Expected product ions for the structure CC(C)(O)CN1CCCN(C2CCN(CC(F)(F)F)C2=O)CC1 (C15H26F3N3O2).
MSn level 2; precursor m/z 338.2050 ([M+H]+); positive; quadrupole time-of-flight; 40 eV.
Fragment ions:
moz = np.array([100.1125,111.0921,112.1123,130.1234,154.1470,195.1107,207.0744,209.0895,221.0902,223.1056,235.1053,320.1949])
rel = np.array([37,78,37,22,100,29,20,37,30,58,58,37])
ann = ["C6H14N+","C6H11N2+","C7H14N+","C7H16NO+","C9H18N2+","C8H14F3N2+","C8H10F3N2O+","C8H12F3N2O+","C9H12F3N2O+","C9H14F3N2O+","C10H14F3N2O+","C15H25F3N3O+"]
CCS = 169.1
